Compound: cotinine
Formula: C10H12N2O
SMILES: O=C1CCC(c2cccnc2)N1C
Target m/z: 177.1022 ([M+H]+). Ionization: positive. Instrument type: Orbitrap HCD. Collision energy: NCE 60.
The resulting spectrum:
- 0-5%: 42.034 [C2H4N+]; 53.038 [C4H5+]; 118.065 [C8H8N+]
- 5-30%: 70.065 [C4H8N+]; 86.003; 98.060 [C5H8NO+]
- 30-100%: 80.049 [C5H6N+]
